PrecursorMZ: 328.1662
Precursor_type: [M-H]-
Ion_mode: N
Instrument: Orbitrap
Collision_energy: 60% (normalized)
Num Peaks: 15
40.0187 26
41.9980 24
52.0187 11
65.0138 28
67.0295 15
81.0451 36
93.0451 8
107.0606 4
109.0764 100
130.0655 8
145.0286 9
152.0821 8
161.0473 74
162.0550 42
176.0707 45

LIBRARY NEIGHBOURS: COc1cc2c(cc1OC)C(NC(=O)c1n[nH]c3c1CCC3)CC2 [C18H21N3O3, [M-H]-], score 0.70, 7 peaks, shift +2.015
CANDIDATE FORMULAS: C16H25F2N3S (-0.8 ppm), C18H23N3O3 (-1.4 ppm), C11H20FN9O2 (+3.3 ppm), C13H26F3N3OS (-4.2 ppm), C12H29Cl2N5O (-4.4 ppm); 18 CHNOPSFCl formulas within 5 ppm
FORMULA: C18H23N3O3
PRECURSOR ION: C18H22N3O3-
DIAGNOSTIC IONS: 41.9980 = cyanate
RDBE: 9
SMILES: COc1cc2c(cc1OC)C(NC(=O)c1cc(C(C)C)[nH]n1)CC2
